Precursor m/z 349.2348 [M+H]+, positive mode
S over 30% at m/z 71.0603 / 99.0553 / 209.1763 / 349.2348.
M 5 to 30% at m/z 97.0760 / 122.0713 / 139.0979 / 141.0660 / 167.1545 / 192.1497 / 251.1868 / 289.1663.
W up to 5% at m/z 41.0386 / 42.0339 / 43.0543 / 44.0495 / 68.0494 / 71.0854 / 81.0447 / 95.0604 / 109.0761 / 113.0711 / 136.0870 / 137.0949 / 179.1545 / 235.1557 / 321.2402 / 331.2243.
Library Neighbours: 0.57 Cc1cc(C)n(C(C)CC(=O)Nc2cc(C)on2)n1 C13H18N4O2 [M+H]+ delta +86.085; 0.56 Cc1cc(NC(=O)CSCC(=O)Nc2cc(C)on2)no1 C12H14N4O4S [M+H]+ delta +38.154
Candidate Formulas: C17H28N6O2 (+0.4 ppm), C17H36N2OS2 (+1.8 ppm), C12H28F4N6O (+4.2 ppm), C15H33N4O3P (-4.3 ppm); 11 CHNOPSFCl formulas within 5 ppm
Formula: C17H28N6O2
Fragments: 209.1763 C11H21N4+; 99.0553 C4H7N2O+; 71.0603 C3H7N2+
Smiles: C(C(=O)NN=Cc1c(C)nn(CCCCC)c1C)C1NCCNC1=O
Instrument: Orbitrap ID-X, MSn scans merged into one pseudo-MS2
Collision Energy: stepped or merged NCE 20/30/40/60
